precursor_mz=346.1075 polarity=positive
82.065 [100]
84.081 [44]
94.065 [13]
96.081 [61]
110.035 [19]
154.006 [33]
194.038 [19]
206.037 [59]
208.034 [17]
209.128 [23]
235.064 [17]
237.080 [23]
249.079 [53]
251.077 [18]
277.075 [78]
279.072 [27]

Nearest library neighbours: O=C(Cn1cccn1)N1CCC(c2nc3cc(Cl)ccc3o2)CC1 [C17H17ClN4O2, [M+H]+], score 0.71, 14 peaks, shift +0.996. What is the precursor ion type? [M+H]+. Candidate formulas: C19H17F2NOS (+1.0 ppm), C16H16ClN5O2 (+2.8 ppm), C11H18F3N3O4S (+9.3 ppm); 80 CHNOPSFCl formulas within 10 ppm. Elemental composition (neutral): C16H16ClN5O2. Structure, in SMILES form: O=C(Cn1cncn1)N1CCC(c2nc3cc(Cl)ccc3o2)CC1. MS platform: Bruker timsTOF Pro 2. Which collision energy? 40 eV. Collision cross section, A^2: 174.3.
